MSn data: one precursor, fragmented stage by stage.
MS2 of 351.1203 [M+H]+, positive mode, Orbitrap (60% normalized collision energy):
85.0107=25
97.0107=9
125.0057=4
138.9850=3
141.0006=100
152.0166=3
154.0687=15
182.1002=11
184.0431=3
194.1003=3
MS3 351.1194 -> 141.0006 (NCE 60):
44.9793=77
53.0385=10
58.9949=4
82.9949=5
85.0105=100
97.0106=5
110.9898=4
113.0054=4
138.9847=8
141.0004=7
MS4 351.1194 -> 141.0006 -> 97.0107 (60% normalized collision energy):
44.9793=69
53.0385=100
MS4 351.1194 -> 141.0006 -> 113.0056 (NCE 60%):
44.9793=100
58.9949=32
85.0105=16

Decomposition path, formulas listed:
C17H23N2O2S2+ -(C11H18N2S)-> C6H5O2S+ -(CO2)-> C5H5S+
C17H23N2O2S2+ -(C11H18N2S)-> C6H5O2S+ -(CO)-> C5H5OS+
formula	C17H22N2O2S2
smiles	CC(C)c1csc(C2CCCN(Cc3ccsc3C(=O)O)C2)n1
